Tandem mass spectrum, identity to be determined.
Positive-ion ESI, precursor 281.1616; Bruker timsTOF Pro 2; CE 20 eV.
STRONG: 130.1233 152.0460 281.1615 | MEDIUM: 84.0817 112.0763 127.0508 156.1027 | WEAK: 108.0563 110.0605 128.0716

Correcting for [M+H]+, the parent compound comes out at 281.1616 - 1.0073 = 280.1543 Da.
My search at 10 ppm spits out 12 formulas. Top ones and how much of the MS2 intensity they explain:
C13H20N4O3 +2.8 ppm, 100%
C11H25N2O4P -3.1 ppm, 94%
C11H22F2N4S +3.6 ppm, 88%
C8H21ClN8O +5.8 ppm, 93%
Taking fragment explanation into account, C13H20N4O3 ranks highest (+2.8 ppm; RDBE 6).
Reading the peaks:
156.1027 C8H14NO2+, loss of C5H7N3O
152.0460 C6H6N3O2+, loss of C7H15NO
130.1233 C7H16NO+, loss of C6H5N3O2
112.0763 C6H10NO+, loss of C7H11N3O2
84.0817 C5H10N+, loss of C8H11N3O3
Candidate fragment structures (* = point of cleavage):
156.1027 *C(=O)N1CCC(COCC)C1
152.0460 *C(=O)Nc1ccnc(OC)n1
130.1233 *N1CCC(COCC)C1
84.0817 *CC1CCN(*)C1
Solution: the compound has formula C13H20N4O3 and SMILES CCOCC1CCN(C(=O)Nc2ccnc(OC)n2)C1.
